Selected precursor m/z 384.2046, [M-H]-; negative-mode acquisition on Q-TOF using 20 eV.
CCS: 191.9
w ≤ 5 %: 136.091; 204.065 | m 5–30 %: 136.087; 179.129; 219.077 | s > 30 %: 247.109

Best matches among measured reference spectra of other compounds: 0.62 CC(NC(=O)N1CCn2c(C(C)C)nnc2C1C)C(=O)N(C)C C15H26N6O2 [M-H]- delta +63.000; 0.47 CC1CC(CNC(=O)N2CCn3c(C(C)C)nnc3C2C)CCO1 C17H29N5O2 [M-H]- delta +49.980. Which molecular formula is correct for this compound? C20H27N5O3. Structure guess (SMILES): CCOc1ccccc1C(=O)NCC(=O)N1CCn2c(C(C)C)nnc2C1C. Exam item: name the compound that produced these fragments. 2-ethoxy-N-{2-[8-methyl-3-(propan-2-yl)-5H,6H,7H,8H-[1,2,4]triazolo[4,3-a]pyrazin-7-yl]-2-oxoethyl}benzamide.
